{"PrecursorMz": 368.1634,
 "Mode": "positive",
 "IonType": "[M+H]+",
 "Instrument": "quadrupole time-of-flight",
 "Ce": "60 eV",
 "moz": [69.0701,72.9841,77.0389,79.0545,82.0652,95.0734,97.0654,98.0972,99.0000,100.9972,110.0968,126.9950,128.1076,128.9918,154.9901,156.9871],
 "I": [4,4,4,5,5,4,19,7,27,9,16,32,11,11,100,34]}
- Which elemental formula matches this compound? C19H26ClNO4
- Putative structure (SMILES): c1cc(Cl)cc(C(=O)N(C)CC2(O)CCOCC2)c1OC1CCCC1
